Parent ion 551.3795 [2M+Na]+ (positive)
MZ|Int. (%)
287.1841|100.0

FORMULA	C14H24N4O
FRAGMENTS	287.1841 C14H24N4NaO+
INSTRUMENT	Bruker timsTOF Pro 2
COLLISION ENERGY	40 eV
CCS	248.9
